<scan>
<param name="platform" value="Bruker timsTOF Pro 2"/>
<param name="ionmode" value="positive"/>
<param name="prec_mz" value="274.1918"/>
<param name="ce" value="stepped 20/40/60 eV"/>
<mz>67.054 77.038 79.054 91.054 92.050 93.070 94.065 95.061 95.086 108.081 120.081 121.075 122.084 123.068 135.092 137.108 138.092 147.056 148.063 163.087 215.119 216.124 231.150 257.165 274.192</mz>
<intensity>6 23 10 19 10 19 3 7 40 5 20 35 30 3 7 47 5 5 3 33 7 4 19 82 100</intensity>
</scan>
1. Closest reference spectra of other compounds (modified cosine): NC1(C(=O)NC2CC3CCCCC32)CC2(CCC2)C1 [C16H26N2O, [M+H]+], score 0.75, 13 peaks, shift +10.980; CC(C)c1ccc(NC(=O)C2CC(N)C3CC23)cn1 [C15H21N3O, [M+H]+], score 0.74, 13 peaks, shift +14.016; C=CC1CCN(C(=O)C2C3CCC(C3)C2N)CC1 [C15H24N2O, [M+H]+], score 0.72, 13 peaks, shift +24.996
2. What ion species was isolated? [M+H]+
3. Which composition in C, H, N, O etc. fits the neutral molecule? C16H23N3O
4. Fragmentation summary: 257.165 C16H21N2O+; 137.108 C8H13N2+; 95.086 C7H11+
5. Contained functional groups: amide; primary amine; pyridine
6. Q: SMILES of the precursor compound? CC(C)c1ccc(NC(=O)C2CC3CC(N)C3C2)cn1
